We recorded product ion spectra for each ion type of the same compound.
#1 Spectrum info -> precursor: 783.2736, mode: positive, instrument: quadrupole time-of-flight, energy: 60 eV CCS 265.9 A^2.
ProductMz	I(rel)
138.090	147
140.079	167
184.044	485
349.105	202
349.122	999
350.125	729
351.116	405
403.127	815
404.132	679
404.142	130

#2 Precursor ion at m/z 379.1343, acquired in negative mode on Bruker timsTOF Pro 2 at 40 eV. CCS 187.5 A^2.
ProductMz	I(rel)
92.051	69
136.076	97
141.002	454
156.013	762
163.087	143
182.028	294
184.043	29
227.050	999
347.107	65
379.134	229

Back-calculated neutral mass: 380.1422 from 783.2736 as [2M+Na]+, 380.1416 from 379.1343 as [M-H]-.
{"formula": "C18H24N2O5S", "fragments": "from the [2M+Na]+ precursor, 349.122 C17H21N2O4S+; 184.044 C8H10NO2S+; 138.090 C6H13NNaO+", "smiles": "COC(=O)C1C2CCC(C2)C1NC(=O)C(C)NS(=O)(=O)c1ccccc1"}
